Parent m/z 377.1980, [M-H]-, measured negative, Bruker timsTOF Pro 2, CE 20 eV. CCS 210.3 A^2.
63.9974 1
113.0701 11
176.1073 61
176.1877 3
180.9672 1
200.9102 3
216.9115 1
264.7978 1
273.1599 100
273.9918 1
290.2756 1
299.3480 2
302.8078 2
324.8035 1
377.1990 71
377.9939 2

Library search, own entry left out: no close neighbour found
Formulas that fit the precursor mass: C22H34OS2 (+0.4 ppm), C22H26N4O2 (-0.8 ppm), C16H31ClF4N2O (-2.2 ppm); 51 CHNOPSFCl formulas within 10 ppm
Elemental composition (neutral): C22H26N4O2
Which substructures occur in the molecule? amide, benzene ring, pyridine
Deduced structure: Cc1ccc(CCC(=O)NC(c2nc(-c3ccncc3)no2)C(C)C)c(C)c1
